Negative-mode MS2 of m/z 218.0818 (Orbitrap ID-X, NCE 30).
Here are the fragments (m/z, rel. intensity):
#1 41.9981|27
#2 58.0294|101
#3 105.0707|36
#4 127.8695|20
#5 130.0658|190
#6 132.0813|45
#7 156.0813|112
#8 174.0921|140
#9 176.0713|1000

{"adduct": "[M-H]-", "neutral_losses": "C2H2O (ketene) to 176.0713, CO2 (carbon dioxide) to 174.0921", "formula": "C12H13NO3", "groups": "carboxylic acid; amide; benzene ring", "smiles": "CC(=O)N1Cc2ccccc2CC1C(=O)O"}
